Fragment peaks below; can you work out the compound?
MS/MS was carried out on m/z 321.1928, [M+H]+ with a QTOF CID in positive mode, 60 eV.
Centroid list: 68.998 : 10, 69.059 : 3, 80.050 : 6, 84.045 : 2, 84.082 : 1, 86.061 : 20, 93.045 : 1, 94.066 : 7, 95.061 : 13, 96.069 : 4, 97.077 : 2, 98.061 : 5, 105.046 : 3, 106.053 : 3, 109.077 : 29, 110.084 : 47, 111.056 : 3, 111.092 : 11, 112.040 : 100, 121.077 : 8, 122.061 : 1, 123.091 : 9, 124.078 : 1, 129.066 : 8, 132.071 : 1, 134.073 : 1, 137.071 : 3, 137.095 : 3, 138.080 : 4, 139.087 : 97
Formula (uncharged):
C16H24N4O3
Structure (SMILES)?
[nH]1nc(C)c(C2COCCN2C(=O)CC(=O)NCC2CC2)c1C
